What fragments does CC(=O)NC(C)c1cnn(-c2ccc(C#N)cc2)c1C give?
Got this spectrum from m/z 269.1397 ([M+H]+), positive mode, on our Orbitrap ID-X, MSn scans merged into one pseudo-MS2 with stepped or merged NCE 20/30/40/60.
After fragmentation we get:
strong (>30%): 210.1025 [C13H12N3+] 143.0603
medium (5-30%): 130.0399 [C7H4N3+] 120.0443 269.1399 [C15H17N4O+] 168.0682 75.0229 [C6H3+] 102.0338 [C7H4N+]
weak (<5%): 183.0917 [C12H11N2+] 184.0869 [C11H10N3+] 169.0760 51.0229 140.0494 [C10H6N+] 142.0525 194.0712 [C12H8N3+] 92.0494 [C6H6N+]
